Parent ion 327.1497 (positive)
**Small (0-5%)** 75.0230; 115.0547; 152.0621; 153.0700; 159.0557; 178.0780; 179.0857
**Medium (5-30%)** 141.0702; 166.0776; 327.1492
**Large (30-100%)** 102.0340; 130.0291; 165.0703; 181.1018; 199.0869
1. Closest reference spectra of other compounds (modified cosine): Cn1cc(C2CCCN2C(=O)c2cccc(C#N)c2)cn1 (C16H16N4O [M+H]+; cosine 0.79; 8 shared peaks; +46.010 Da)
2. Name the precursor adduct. [M+H]+
3. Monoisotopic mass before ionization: 326.1419
4. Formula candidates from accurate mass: C16H23ClF4 (-0.1 ppm), C9H17F3N8O2 (-0.7 ppm), C22H18N2O (+1.6 ppm); 42 CHNOPSFCl formulas within 10 ppm
5. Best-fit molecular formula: C22H18N2O
6. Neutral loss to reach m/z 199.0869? C10H8
7. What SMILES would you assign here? N#Cc1cccc(C(=O)N2CCCC2c2cccc3ccccc23)c1
8. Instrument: Bruker timsTOF Pro 2
9. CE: 20/40/60 eV combined
10. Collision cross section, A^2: 174.1
